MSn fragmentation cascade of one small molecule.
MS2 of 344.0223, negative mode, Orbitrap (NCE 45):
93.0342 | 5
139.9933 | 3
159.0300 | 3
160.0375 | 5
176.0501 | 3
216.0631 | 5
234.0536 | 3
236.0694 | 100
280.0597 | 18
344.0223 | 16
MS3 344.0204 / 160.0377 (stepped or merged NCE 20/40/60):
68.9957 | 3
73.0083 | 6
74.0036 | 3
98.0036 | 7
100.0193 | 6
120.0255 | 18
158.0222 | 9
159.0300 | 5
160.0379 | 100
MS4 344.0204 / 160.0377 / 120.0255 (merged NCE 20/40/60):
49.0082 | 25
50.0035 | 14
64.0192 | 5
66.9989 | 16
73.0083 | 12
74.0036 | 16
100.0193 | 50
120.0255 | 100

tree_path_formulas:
C14H9F3NO4S-, minus C7H4O4S gives C7H5F3N-, minus F2H2 gives C7H3FN-
adduct	[M-H]-
formula	C14H10F3NO4S
smiles	O=C(O)c1ccc(S(=O)(=O)Nc2cccc(C(F)(F)F)c2)cc1
